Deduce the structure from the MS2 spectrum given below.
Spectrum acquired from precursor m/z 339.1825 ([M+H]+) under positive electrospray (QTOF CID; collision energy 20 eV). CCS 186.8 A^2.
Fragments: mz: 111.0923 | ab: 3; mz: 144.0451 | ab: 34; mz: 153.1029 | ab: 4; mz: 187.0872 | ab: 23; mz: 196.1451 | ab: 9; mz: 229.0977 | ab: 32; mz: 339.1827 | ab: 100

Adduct [M+H]+ -> M = 339.1825 - 1.0073 = 338.1752 Da
Within 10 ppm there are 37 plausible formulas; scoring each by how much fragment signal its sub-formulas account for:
C10H24FN8O2P +2.5 ppm, 100%
C19H22N4O2 +2.8 ppm, 100%
C14H23ClN8 +5.3 ppm, 87%
C12H19FN10O +7.4 ppm, 100%
Result: C19H22N4O2 (+2.8 ppm, RDBE 11). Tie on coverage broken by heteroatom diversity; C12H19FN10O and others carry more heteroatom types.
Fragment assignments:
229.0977 C13H13N2O2+, loss of C6H10N2
196.1451 C10H18N3O+, loss of C9H5NO
187.0872 C11H11N2O+, loss of C8H12N2O
153.1029 C8H13N2O+, loss of C11H10N2O
144.0451 C9H6NO+, loss of C10H17N3O
Identity: 2-[3-(1,3,5-trimethyl-1H-pyrazol-4-yl)morpholine-4-carbonyl]-1H-indole, C19H22N4O2, structure Cc1nn(C)c(C)c1C1COCCN1C(=O)c1cc2ccccc2[nH]1.
